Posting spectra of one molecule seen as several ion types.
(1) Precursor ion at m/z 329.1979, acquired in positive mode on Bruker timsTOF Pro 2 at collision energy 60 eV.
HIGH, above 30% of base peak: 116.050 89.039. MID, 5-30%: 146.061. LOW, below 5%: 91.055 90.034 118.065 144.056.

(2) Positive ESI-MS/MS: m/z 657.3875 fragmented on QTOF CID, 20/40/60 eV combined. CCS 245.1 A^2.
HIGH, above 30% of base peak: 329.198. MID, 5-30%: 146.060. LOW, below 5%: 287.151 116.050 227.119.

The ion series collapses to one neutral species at 328.1906 from 329.1979 as [M+H]+; 328.1901 from 657.3875 as [2M+H]+.
1. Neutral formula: C18H24N4O2
2. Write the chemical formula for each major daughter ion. from the [2M+H]+ precursor, 329.198 C18H25N4O2+; 287.151 C15H19N4O2+; 146.060 C9H8NO+
3. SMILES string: COc1ccc(C#N)cc1CN1CCC2C(C1)NC(=O)N2C(C)C
4. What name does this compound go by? 3-{[(3aR,7aS)-2-oxo-1-(propan-2-yl)-octahydro-1H-imidazo[4,5-c]pyridin-5-yl]methyl}-4-methoxybenzonitrile
